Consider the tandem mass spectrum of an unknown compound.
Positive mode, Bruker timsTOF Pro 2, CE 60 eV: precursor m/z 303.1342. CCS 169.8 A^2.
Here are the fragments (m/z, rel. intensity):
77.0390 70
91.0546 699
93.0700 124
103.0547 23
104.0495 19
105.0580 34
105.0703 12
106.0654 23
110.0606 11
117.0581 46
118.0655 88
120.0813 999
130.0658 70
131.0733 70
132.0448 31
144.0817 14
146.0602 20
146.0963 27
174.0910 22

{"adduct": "[M+H]+", "formula": "C16H18N2O4", "smiles": "Cc1ccc(N2CC(C(=O)NC3(C(=O)O)CC3)CC2=O)cc1"}
